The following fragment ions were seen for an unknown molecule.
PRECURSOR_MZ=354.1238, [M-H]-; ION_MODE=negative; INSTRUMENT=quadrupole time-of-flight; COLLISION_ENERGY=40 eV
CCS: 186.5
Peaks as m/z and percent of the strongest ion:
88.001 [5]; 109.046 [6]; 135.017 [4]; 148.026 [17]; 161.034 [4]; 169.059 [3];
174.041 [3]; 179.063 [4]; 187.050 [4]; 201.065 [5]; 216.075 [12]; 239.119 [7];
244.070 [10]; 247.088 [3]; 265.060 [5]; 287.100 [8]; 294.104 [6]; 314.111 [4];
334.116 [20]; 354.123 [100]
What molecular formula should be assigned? C17H17F4N3O. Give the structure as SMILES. c1(C2CCCN(C(=O)c3cc(C)ccc3F)C2)ncc(C(F)(F)F)[nH]1. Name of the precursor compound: 1-(2-fluoro-5-methylbenzoyl)-3-[5-(trifluoromethyl)-1H-imidazol-2-yl]piperidine.
